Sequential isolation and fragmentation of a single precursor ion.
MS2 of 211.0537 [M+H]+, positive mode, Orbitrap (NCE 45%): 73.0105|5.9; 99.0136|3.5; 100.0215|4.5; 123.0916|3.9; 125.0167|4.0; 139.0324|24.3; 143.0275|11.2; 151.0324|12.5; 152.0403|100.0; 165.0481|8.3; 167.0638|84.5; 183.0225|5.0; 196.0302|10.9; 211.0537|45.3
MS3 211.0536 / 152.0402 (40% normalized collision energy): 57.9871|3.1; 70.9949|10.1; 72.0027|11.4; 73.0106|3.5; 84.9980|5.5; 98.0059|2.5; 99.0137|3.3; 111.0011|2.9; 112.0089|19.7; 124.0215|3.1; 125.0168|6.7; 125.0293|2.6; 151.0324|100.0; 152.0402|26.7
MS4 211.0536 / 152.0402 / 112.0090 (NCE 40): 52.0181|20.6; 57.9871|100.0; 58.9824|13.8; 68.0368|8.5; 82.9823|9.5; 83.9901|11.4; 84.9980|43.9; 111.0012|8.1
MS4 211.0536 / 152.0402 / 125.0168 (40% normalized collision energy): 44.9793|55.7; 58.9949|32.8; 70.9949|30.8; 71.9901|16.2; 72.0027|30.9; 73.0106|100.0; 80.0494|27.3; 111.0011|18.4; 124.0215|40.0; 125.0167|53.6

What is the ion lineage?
C9H11N2O2S+, minus C2H3O2 gives C7H8N2S+, minus C3H4 gives C4H4N2S+
C9H11N2O2S+, minus C2H3O2 gives C7H8N2S+, minus C2H3 gives C5H5N2S+
1. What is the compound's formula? C9H10N2O2S
2. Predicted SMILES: CCc1nc2sc(C)cn2c1C(=O)O
3. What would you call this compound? 6-Ethyl-2-methylimidazo[2,1-b]thiazole-5-carboxylic acid
